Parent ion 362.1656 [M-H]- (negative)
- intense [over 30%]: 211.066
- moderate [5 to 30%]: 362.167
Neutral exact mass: 363.1729. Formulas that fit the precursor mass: C17H25N5O2S (-0.1 ppm), C15H19F2N9 (-0.7 ppm), C16H27ClFN3O3 (+1.0 ppm), C16H29NO6S (+3.6 ppm); 27 CHNOPSFCl formulas within 5 ppm. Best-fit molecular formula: C17H25N5O2S. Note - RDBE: 8. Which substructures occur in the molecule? amide, urea, piperidine. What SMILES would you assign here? O=C(Nc1nncs1)C1CCN(C(=O)NCC2CC3CCC2C3)CC1. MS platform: Orbitrap ID-X. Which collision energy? NCE 20%.
